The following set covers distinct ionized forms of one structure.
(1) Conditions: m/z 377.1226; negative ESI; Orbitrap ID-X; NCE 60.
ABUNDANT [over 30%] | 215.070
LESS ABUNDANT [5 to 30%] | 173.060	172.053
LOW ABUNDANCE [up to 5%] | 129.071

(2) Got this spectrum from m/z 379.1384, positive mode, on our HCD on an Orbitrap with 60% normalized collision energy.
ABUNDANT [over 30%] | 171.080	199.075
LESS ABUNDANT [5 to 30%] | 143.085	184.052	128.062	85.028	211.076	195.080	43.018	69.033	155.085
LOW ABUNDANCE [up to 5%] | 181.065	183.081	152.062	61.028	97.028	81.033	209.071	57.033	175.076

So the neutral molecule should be 378.1299 from 377.1226 as [M-H]-; 378.1311 from 379.1384 as [M+H]+.
What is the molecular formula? C19H22O8
Annotated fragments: from the [M+H]+ precursor, 199.075 C13H11O2+, 184.052 C12H8O2+, 171.080 C12H11O+, 143.085 C11H11+, 128.062 C10H8+
How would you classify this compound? Organic oxygen compounds > Organooxygen compounds > Carbohydrates and carbohydrate conjugates
Best-matching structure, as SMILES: CC(=O)c1c(C)cc2cccc(O)c2c1OC1OC(CO)C(O)C(O)C1O
